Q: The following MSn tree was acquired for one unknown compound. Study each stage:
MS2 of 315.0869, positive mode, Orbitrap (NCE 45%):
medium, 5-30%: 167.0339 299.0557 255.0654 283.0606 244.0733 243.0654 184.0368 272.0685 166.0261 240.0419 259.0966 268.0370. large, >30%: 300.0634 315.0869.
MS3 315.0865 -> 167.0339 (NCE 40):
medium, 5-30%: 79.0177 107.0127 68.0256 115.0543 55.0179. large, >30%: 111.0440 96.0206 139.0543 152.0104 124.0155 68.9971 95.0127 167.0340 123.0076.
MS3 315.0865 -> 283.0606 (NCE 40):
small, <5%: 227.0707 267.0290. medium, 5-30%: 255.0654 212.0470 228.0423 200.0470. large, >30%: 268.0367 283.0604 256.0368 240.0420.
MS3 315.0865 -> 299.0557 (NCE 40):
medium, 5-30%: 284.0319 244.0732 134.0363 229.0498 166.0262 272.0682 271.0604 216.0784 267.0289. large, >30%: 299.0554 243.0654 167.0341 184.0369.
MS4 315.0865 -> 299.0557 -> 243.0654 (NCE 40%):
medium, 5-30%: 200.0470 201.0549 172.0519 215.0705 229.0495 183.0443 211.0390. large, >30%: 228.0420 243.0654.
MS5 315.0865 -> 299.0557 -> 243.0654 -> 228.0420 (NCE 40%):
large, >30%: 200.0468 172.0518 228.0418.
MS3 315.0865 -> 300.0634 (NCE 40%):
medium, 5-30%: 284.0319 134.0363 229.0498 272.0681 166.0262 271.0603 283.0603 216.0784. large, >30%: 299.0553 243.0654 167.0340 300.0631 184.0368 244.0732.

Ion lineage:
C17H15O6+ -(CH4O)-> C16H11O5+
C17H15O6+ -(CH4)-> C16H11O6+ -(C2O2)-> C14H11O4+ -(CH3)-> C13H8O4+
C17H15O6+ -(CH3)-> C16H12O6+
Adduct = [M+H]+
Formula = C17H14O6
Smiles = COc1ccc(-c2coc3cc(O)c(OC)cc3c2=O)cc1O
Name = Odoratin
